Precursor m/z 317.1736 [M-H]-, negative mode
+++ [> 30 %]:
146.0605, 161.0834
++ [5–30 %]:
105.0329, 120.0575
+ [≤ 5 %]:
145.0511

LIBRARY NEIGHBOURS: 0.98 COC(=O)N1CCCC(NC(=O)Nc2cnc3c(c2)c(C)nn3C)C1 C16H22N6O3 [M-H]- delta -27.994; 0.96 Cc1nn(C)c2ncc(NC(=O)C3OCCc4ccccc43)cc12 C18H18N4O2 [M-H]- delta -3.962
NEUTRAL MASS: 318.1804
CANDIDATE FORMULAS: C15H22N6O2 (+1.4 ppm), C9H24F2N6O4 (-5.8 ppm), C17H28F2OS (-6.3 ppm); 25 CHNOPSFCl formulas within 10 ppm
FORMULA: C15H22N6O2
PRECURSOR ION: C15H21N6O2-
FRAGMENTS: 161.0834 C8H9N4-
SMILES: Cc1nn(C)c2ncc(NC(=O)NCCN3CCOCC3)cc12
INSTRUMENT: Bruker timsTOF Pro 2
COLLISION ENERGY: 40 eV
CCS: 186.8
